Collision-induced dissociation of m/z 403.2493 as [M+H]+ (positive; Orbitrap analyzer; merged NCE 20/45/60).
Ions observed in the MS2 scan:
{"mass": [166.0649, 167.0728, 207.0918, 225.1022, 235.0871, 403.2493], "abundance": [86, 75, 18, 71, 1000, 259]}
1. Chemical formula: C25H30N4O
2. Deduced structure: n1c(C)n(-c2ccccc2)c2ccc(C(=O)N3CCCC(C4CCCNC4)C3)cc12
